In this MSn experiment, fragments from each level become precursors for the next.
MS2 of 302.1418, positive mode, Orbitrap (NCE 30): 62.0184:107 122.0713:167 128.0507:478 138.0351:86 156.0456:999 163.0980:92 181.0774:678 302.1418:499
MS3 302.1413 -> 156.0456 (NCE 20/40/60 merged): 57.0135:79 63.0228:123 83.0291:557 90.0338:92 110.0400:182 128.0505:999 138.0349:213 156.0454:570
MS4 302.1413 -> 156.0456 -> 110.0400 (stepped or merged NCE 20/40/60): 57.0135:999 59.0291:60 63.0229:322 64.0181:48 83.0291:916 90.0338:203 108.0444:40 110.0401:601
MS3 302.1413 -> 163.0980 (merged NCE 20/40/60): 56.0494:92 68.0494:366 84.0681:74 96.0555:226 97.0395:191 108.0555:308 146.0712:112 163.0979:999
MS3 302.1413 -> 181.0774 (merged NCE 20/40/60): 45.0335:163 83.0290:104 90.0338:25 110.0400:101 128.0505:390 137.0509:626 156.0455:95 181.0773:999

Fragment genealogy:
C15H17FN5O+ -(C5H11FN4)-> C10H6NO+
C15H17FN5O+ -(C7H6FNO)-> C8H11N4+
C15H17FN5O+ -(C6H7N3)-> C9H10FN2O+
{"adduct": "[M+H]+", "formula": "C15H16FN5O", "smiles": "Cc1cc(F)cnc1C(=O)N1CCN(c2ncccn2)CC1"}
